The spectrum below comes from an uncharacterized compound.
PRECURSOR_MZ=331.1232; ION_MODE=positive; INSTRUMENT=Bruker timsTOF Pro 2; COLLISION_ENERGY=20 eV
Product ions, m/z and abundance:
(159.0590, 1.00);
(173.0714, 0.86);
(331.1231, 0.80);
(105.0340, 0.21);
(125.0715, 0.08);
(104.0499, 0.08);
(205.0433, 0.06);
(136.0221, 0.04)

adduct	[M+H]+
formula	C16H18N4O2S
rdbe	10
groups	thioether, benzene ring
smiles	CC(Sc1nnc(C(C)(C)C)o1)c1noc(-c2ccccc2)n1
